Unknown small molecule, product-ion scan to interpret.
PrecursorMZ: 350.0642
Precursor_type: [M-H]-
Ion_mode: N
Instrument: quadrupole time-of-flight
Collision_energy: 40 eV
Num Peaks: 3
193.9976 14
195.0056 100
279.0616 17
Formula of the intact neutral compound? C15H17N3O3S2
Detected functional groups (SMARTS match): amide; thiophene; thiazole
Putative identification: N-[4-(5-methylthiophen-2-yl)-1,3-thiazol-2-yl]-N'-[(oxolan-2-yl)methyl]ethanediamide
2D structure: Cc1ccc(-c2csc(NC(=O)C(=O)NCC3CCCO3)n2)s1
